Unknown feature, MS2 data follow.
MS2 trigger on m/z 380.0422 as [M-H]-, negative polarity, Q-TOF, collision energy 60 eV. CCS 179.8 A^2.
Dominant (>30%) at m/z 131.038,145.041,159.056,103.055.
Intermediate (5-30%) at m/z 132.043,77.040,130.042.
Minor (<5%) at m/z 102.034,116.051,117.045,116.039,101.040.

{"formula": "C17H11ClF3N3O2", "smiles": "O=C(Cn1ncc(=O)c2ccccc21)Nc1c(Cl)cccc1C(F)(F)F", "name": "N-[2-chloro-6-(trifluoromethyl)phenyl]-2-(4-oxo-1,4-dihydrocinnolin-1-yl)acetamide"}
